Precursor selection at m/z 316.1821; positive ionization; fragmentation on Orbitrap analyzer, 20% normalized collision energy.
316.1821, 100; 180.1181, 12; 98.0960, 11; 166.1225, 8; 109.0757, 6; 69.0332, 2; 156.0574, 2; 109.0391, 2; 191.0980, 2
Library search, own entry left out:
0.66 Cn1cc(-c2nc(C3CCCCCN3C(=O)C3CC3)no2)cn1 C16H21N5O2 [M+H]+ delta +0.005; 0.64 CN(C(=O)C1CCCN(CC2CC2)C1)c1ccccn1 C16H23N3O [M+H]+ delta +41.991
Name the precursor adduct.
[M+H]+
Neutral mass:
315.1747
Possible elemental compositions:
C18H22FN3O (+0.4 ppm), C10H24ClF2N7 (-0.5 ppm), C20H26ClN (-1.8 ppm); 10 CHNOPSFCl formulas within 5 ppm
Which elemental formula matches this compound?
C18H22FN3O
Fragment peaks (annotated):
180.1181 C11H15FN+, 109.0757 C6H9N2+, 98.0960 C6H12N+
Assign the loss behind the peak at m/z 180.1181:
C7H8N2O
Suggested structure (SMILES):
Cc1n[nH]c(C)c1CC(=O)N1CCC(c2ccccc2F)CC1
Known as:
2-(3,5-dimethyl-1H-pyrazol-4-yl)-1-[4-(2-fluorophenyl)piperidin-1-yl]ethan-1-one
